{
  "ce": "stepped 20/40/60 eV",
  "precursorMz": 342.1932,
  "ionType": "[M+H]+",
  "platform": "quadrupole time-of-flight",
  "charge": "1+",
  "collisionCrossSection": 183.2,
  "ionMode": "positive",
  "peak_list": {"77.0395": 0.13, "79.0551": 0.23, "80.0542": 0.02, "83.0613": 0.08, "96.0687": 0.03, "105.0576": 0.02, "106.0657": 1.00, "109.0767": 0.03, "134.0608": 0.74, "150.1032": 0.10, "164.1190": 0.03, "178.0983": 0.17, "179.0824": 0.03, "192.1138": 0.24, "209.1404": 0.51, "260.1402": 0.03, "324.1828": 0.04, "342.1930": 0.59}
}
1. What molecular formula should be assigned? C18H23N5O2
2. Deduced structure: CN1C(=O)CCC(NC(=O)c2cc[nH]c2C2CC2)C1c1nccn1C
